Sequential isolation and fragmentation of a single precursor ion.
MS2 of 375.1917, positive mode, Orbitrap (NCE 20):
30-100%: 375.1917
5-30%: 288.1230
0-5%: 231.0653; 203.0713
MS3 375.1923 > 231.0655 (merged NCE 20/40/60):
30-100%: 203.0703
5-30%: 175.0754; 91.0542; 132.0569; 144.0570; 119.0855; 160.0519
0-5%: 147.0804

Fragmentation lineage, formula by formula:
C20H27N2O5+ -(C7H16N2O)-> C13H11O4+
{"adduct": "[M+H]+", "formula": "C20H26N2O5", "smiles": "c1(CC(=O)NCCCN2CCOCC2)c(C)c2ccc(O)c(C)c2oc1=O"}
